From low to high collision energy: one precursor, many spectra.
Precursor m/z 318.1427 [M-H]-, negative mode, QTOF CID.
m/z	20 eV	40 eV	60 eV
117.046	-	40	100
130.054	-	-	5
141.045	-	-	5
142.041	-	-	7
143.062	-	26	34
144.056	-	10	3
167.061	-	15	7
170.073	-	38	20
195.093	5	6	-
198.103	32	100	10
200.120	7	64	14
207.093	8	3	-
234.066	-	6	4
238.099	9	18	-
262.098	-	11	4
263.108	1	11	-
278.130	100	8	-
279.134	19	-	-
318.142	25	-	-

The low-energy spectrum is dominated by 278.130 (C17H16N3O-), the high-energy spectrum by 117.046 (C7H5N2-).
Peak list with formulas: 278.130 C17H16N3O-, 263.108 C16H13N3O-, 262.098 C16H12N3O-, 238.099 C14H12N3O-, 200.120 C12H14N3-, 198.103 C12H12N3-, 170.073 C10H8N3-, 167.061 C11H7N2-
Chemical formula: C17H19F2N3O
Compound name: rac-2-{1-[(1R,3S)-2,2-difluoro-3-methylcyclopropanecarbonyl]piperidin-2-yl}-1H-1,3-benzodiazole
Output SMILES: CC1C(C(=O)N2CCCCC2c2nc3ccccc3[nH]2)C1(F)F
